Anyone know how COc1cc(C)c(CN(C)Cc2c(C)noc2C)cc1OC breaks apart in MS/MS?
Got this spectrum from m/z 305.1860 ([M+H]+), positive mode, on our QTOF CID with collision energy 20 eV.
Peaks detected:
# over 30%
165.092
# 5 to 30%
110.060, 194.119
# up to 5%
205.122, 150.065, 127.051, 68.051, 242.121, 244.178, 260.176
Collision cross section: 165.7
